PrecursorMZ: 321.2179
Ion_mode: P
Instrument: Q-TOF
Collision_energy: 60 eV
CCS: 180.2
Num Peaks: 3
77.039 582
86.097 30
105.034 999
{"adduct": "[M+H]+", "candidate_formulas": "C18H28N2O3 (+2.0 ppm), C16H30F2N2S (+2.6 ppm), C12H29N6O2P (+5.2 ppm), C18H31ClF2 (+7.5 ppm); 15 CHNOPSFCl formulas within 10 ppm", "formula": "C18H28N2O3", "fragments": "105.034 C7H5O+, 86.097 C5H12N+, 77.039 C6H5+", "smiles": "O=C(NC(C(=O)NCC(C)(O)CC)C(C)CC)c1ccccc1"}
